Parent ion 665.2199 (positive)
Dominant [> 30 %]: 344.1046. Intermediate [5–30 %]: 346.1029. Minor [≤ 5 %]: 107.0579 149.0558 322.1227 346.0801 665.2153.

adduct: [2M+Na]+
neutral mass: 321.1147
formula: C15H19N3O3S
groups: sulfonamide; benzene ring
smiles: CC(C)c1nnc(NS(=O)(=O)c2ccc3c(c2)CCCC3)o1
instrument: Bruker timsTOF Pro 2
collision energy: 20/40/60 eV combined
ccs: 265.7
